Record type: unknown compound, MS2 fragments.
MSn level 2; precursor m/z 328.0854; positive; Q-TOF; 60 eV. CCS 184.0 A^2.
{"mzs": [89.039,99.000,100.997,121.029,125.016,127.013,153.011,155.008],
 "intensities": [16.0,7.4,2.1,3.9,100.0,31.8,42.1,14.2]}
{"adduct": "[M+H]+", "formula": "C17H14ClN3O2", "groups": "amide, benzene ring, aryl chloride", "smiles": "Cc1nnc(-c2ccc(NC(=O)c3cccc(Cl)c3C)cc2)o1"}
